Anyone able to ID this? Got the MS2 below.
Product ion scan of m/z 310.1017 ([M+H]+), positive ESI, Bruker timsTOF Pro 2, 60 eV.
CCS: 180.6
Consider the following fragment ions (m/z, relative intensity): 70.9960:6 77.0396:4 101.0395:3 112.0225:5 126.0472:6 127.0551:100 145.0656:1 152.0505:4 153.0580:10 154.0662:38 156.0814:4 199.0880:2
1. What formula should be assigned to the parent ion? C17H16N3OS+
2. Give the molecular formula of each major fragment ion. 156.0814 C11H10N+; 154.0662 C11H8N+; 153.0580 C11H7N+; 112.0225 C5H6NS+; 77.0396 C6H5+
3. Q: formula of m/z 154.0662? C11H8N+
4. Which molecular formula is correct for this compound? C17H15N3OS
5. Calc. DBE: 12
6. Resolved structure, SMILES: c1cccc(-c2cncc(C(=O)NCc3csc(C)n3)c2)c1
